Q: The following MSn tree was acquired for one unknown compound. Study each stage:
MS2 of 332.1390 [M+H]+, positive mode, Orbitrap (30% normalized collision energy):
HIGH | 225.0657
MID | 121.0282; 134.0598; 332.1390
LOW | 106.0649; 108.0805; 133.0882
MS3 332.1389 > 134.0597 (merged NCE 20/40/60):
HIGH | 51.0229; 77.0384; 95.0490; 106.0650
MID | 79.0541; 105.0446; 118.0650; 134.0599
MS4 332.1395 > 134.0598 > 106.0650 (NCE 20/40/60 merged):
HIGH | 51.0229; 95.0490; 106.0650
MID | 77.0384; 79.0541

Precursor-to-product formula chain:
C20H18N3O2+ -(C12H10N2O)-> C8H8NO+ -(CO)-> C7H8N+
- So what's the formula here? C20H17N3O2
- Can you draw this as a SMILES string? CN(C(=O)c1ccc(NC(=O)c2ccncc2)cc1)c1ccccc1
